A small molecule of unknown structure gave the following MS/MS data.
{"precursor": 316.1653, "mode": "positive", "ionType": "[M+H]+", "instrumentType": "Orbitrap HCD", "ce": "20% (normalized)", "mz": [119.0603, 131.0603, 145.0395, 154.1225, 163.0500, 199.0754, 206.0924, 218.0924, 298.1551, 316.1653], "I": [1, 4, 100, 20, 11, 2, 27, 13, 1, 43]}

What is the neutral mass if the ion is [M+H]+? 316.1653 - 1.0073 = 315.1580 Da.
Got 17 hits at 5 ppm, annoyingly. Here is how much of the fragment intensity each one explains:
C17H21N3O3 -0.9 ppm, 100%
C12H22ClN7O +1.9 ppm, 35%
C11H22N7O2P +2.4 ppm, 36%
C10H18FN9O2 +4.0 ppm, 43%
Fragment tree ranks C17H21N3O3 first (-0.9 ppm, RDBE 9).
Explained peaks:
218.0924 C11H12N3O2+, loss of C6H10O
206.0924 C10H12N3O2+, loss of C7H10O
154.1225 C9H16NO+, loss of C8H6N2O2
145.0395 C8H5N2O+, loss of C9H17NO2
Bond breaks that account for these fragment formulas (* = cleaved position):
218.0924 *CN(CCO*)C(=O)c1ccc2cccnn12
206.0924 *OCCN(*)C(=O)c1ccc2cccnn12
145.0395 *C(=O)c1ccc2cccnn12
Candidate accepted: O=C(c1ccc2cccnn12)N1CCOC2(CCOCC2)CC1, C17H21N3O3.
